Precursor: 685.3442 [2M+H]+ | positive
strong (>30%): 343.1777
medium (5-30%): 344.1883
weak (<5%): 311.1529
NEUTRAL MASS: 342.1692
FORMULA: C18H22N4O3
INSTRUMENT: Bruker timsTOF Pro 2
COLLISION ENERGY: 20 eV
CCS: 258.7
